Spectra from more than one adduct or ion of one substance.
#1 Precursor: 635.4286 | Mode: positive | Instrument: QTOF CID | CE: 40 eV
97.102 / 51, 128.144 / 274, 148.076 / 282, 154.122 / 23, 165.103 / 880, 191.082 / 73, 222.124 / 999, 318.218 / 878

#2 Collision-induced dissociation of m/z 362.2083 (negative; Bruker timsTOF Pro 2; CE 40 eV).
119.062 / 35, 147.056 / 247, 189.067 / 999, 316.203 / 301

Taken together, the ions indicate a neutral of 317.2107 from 635.4286 as [2M+H]+, 317.2101 from 362.2083 as [M+HCOO]-.
From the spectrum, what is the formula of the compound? C18H27N3O2. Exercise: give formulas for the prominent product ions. from the [2M+H]+ precursor, 318.218 C18H28N3O2+, 222.124 C11H16N3O2+, 165.103 C9H13N2O+, 148.076 C9H10NO+, 128.144 C8H18N+. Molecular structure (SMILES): CC(=O)Nc1cccc(CNC(=O)N(C)C2CCCCCC2)c1.
